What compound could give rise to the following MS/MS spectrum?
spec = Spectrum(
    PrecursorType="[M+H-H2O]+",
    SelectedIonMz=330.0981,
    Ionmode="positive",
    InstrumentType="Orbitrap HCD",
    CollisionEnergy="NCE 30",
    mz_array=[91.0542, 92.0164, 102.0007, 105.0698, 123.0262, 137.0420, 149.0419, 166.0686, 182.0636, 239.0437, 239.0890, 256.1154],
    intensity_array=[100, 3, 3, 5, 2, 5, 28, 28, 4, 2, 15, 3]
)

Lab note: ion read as [M+H-H2O]+, so M = 330.0981 + 17.0033 = 347.1014 Da.
Of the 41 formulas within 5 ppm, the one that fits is C18H21NO2S2 (0.0 ppm, RDBE 9).
Breaking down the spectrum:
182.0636 C9H12NOS+, loss of C9H8S
166.0686 C9H12NS+, loss of C9H8OS
149.0419 C9H9S+, loss of C9H11NOS
137.0420 C8H9S+, loss of C10H11NOS
91.0542 C7H7+, loss of C11H13NOS2; benzyl/tropylium
Conclusion: 2-(benzylsulfanyl)-N-[(4-hydroxy-4,5,6,7-tetrahydro-1-benzothiophen-4-yl)methyl]acetamide, C18H21NO2S2, O=C(CSCc1ccccc1)NCC1(O)CCCc2sccc21.
